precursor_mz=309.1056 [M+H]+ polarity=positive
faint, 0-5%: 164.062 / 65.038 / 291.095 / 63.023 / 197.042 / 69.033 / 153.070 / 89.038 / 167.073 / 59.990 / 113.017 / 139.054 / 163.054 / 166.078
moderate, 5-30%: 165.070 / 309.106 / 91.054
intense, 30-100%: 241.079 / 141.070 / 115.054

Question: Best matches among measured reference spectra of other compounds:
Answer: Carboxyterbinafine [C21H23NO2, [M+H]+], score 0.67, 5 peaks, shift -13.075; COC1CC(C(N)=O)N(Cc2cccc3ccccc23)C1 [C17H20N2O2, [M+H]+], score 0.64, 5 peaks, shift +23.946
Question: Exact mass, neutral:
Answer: 308.0983
Question: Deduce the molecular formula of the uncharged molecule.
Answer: C18H16N2OS
Question: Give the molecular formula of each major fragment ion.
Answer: 241.079 C14H13N2S+; 141.070 C11H9+; 91.054 C7H7+
Question: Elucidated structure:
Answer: O=C(Nc1ncc(Cc2cccc3ccccc23)s1)C1CC1
Question: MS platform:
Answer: Orbitrap ID-X, MSn scans merged into one pseudo-MS2
Question: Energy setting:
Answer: stepped or merged NCE 20/30/40/60
